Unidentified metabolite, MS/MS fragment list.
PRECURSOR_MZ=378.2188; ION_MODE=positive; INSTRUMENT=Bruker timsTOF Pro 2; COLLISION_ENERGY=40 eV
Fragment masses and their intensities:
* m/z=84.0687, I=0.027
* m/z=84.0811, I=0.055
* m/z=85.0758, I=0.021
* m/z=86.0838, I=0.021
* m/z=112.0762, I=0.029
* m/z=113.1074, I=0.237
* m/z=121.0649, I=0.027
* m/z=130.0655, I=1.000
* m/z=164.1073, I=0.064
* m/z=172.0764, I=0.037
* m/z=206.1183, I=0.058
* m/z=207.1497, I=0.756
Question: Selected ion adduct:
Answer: [M+H]+
Question: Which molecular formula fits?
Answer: C23H27N3O2
Question: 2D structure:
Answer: O=C(CCc1c[nH]c2ccccc12)N1CCN(CCOc2ccccc2)CC1
